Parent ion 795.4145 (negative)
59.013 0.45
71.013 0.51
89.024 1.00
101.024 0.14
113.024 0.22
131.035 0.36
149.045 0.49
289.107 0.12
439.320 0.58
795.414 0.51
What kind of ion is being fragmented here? [M-H]-. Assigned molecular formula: C41H64O15. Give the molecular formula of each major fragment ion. 439.320 C29H43O3-, 149.045 C5H9O5-, 131.035 C5H7O4-, 113.024 C5H5O3-, 101.024 C4H5O3-, 89.024 C3H5O3-, 71.013 C3H3O2-, 59.013 C2H3O2-. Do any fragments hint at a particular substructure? 113.024 = hexuronic-acid or hexose ring fragment, 59.013 = acetate or sugar cross-ring ion. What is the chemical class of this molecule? Lipids and lipid-like molecules > Prenol lipids > Terpene glycosides. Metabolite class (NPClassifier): Terpenoids > Triterpenoids > Oleanane triterpenoids. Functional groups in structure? carboxylic acid; ester; alcohol; glycoside. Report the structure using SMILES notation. CC1(C)CCC2(C(=O)OC3OC(CO)C(O)C(O)C3O)C(O)CC3(C)C(=CCC4C5(C)CCC(OC6OCC(O)C(O)C6O)C(C)(C(=O)O)C5CCC43C)C2C1. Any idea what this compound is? Dianchinenoside B. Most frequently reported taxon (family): Caryophyllaceae. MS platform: Orbitrap ID-X. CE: NCE 20.
